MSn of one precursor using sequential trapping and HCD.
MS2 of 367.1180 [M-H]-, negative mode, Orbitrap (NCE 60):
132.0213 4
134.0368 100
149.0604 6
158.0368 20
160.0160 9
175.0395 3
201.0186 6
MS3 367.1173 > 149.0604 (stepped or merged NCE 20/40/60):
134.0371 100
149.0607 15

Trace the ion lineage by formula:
C21H19O6- -(C12H10O4)-> C9H9O2-
1. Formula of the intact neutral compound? C21H20O6
2. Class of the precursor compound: Phenylpropanoids and polyketides > Diarylheptanoids > Linear diarylheptanoids
3. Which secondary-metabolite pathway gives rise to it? Shikimates and Phenylpropanoids / Diarylheptanoids / Linear diarylheptanoids
4. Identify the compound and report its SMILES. COc1cc(C=CC(=O)CC(=O)C=Cc2ccc(O)c(OC)c2)ccc1O
5. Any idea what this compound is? curcumin
6. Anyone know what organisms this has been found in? Curcuma longa, Curcuma xanthorrhiza and others
